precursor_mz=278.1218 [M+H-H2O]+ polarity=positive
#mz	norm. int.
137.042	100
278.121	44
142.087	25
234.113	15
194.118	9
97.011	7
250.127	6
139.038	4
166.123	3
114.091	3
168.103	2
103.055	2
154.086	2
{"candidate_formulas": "C15H19ClFN3 (-0.2 ppm), C15H21NO3S (+3.0 ppm), C11H20F2N3O2P (-3.5 ppm), C8H18FN7O2S (+8.2 ppm); 20 CHNOPSFCl formulas within 10 ppm", "formula": "C15H21NO3S", "name": "3,3-dimethyl-5-oxo-5-[2-(thiophen-2-yl)pyrrolidin-1-yl]pentanoic acid", "smiles": "CC(C)(CC(=O)O)CC(=O)N1CCCC1c1cccs1", "instrument": "Bruker timsTOF Pro 2", "collision_energy": "20 eV", "ccs": "159.8"}
